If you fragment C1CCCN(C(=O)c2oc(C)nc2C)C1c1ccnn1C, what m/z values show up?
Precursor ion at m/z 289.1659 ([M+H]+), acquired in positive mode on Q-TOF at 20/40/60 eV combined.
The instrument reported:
68.050:13 83.061:22 84.081:4 96.045:48 98.061:5 124.040:56 149.108:19 192.114:6 207.113:37 289.167:100
Ion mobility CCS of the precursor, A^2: 172.1
